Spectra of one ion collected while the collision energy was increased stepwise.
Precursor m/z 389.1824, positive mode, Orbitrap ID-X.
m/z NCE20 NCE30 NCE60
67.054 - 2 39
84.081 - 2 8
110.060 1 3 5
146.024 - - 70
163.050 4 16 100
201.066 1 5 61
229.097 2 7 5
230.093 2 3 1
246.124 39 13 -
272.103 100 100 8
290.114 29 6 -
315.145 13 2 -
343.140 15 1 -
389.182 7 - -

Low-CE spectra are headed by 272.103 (C14H14N3O3+); high-CE spectra are headed by 163.050 (C8H7N2O2+).
Q: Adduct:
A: [M+H]+
Q: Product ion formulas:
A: 343.140 C17H19N4O4+; 315.145 C16H19N4O3+; 272.103 C14H14N3O3+; 246.124 C13H16N3O2+; 201.066 C11H9N2O2+; 163.050 C8H7N2O2+; 146.024 C8H4NO2+; 67.054 C5H7+
Q: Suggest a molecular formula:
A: C19H24N4O5
Q: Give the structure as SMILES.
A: CCOC(=O)C(C)NC(=O)N1CCC(n2c(=O)[nH]c3ccccc3c2=O)CC1
Q: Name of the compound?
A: ethyl 2-(4-(2,4-dioxo-1,2-dihydroquinazolin-3(4H)-yl)piperidine-1-carboxamido)propanoate
